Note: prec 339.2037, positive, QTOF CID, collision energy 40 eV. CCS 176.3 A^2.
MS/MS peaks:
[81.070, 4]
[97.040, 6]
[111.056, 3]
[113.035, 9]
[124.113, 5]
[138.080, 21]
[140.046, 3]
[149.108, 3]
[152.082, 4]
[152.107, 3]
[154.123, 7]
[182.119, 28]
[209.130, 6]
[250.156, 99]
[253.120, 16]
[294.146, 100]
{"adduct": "[M+H]+", "neutral_mass": "338.1954", "precursor_ion": "C16H27N4O4+", "fragments": "294.146 C14H20N3O4+; 250.156 C13H20N3O2+; 182.119 C10H16NO2+", "neutral_losses": "C2H7N (dimethylamine or ethylamine) to 294.146", "formula": "C16H26N4O4", "rdbe": "6", "groups": "amide; tertiary amine; morpholine", "smiles": "Cc1nn(CC(=O)N2CC3(CCCC3)OCC2CN(C)C)c(=O)o1"}
